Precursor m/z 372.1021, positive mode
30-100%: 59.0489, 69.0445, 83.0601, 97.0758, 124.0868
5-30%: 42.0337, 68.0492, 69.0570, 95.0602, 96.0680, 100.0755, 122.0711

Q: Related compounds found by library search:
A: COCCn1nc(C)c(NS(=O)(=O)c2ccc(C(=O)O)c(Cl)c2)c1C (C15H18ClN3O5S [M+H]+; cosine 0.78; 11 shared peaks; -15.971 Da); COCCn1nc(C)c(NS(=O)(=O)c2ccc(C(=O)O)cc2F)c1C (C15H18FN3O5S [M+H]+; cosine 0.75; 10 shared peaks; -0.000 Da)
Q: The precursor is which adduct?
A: [M+H]+
Q: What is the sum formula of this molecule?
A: C15H18FN3O5S
Q: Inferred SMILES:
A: COCCn1nc(C)c(NS(=O)(=O)c2ccc(C(=O)O)c(F)c2)c1C
Q: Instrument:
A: Orbitrap ID-X
Q: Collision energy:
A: 60% (normalized)
